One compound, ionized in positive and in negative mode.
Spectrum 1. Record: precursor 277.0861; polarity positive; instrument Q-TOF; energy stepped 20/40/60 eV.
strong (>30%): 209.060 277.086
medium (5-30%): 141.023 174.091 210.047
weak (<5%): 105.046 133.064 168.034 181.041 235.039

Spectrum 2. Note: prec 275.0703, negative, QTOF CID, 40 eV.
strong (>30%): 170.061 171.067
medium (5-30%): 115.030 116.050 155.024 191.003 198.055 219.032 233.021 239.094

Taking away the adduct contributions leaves 276.0788 from 277.0861 as [M+H]+, 276.0776 from 275.0703 as [M-H]-.
Q: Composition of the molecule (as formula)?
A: C13H13ClN4O
Q: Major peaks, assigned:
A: from the [M-H]- precursor, 239.094 C13H11N4O-; 198.055 C10H6N4O-
Q: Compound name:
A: N-[3-chloro-4-(5-methyl-1H-1,2,4-triazol-3-yl)phenyl]cyclopropanecarboxamide
Q: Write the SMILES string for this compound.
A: Cc1nc(-c2ccc(NC(=O)C3CC3)cc2Cl)n[nH]1
